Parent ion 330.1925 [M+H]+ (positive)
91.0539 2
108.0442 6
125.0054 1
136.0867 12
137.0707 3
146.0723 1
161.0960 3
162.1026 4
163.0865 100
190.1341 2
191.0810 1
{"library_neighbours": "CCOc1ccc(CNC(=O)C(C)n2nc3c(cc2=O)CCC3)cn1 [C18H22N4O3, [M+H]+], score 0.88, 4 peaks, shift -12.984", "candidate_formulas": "C17H23N5O2 (+0.1 ppm), C9H25ClFN9O (-0.7 ppm), C17H31NOS2 (+1.6 ppm), C14H24FN5O3 (-3.3 ppm), C16H27NO6 (+4.2 ppm); 14 CHNOPSFCl formulas within 5 ppm", "formula": "C17H23N5O2", "fragments": "163.0865 C9H11N2O+, 162.1026 C9H12N3+, 136.0867 C7H10N3+", "smiles": "Cc1cc(C)n(CCNC(=O)C(C)n2nc3c(cc2=O)CCC3)n1", "instrument": "Orbitrap ID-X", "collision_energy": "NCE 60"}
